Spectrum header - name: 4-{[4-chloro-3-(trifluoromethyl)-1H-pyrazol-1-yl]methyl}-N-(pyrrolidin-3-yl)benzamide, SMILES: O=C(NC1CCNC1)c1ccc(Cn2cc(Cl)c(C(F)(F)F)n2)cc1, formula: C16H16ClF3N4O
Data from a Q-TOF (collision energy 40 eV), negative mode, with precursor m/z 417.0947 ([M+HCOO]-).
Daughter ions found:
111.056 5 C5H7N2O-
164.027 2
168.979 100 C4HClF3N2-
259.026 17
371.091 37 C16H15ClF3N4O-
